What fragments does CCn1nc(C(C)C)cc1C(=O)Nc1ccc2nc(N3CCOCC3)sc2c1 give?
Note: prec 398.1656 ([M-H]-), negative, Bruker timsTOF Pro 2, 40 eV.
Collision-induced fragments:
109.0774 999 C6H9N2-
137.1088 27 C8H13N2-
190.9922 125
216.0244 32 C10H6N3OS-
260.0504 136
340.1234 66 C17H18N5OS-
370.1341 180 C18H20N5O2S-
398.1648 289 C20H24N5O2S-
CCS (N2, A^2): 213.2
